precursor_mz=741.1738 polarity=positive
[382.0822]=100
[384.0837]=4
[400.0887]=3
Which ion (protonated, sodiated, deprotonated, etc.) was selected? [2M+Na]+
Neutral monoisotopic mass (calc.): 359.0924
What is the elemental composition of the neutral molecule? C19H18ClNO4
MS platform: Bruker timsTOF Pro 2
Which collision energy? 20 eV
Collision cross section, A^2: 275.8
